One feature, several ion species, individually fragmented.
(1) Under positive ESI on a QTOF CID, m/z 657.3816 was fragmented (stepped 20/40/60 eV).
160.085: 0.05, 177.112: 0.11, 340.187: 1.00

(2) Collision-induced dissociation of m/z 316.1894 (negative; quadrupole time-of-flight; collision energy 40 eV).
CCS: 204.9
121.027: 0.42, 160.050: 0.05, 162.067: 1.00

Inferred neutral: 317.1962 from 657.3816 as [2M+Na]+, 317.1967 from 316.1894 as [M-H]-
Formula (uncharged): C15H23N7O. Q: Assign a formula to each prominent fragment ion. from the [M-H]- precursor, 162.067 C8H8N3O-, 160.050 C8H6N3O-. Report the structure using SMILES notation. CC1CC1c1cc(NC(=O)Nc2ccn(CCN(C)C)n2)[nH]n1. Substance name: 1-{1-[2-(dimethylamino)ethyl]-1H-pyrazol-3-yl}-3-[3-(2-methylcyclopropyl)-1H-pyrazol-5-yl]urea.
